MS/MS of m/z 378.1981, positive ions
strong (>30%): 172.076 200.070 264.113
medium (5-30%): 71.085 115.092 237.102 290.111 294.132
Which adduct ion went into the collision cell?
[M+H-2H2O]+
Assigned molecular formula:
C21H28BN3O5
Main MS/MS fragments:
264.113 C16H14N3O+, 237.102 C15H13N2O+, 115.092 C5H12BO2+, 71.085 C5H11+
Best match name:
Delanzomib
SMILES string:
c1cccc(-c2cccc(C(=O)NC(C(=O)NC(CC(C)C)B(O)O)C(C)O)n2)c1
Instrument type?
Orbitrap ID-X
Energy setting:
NCE 30%
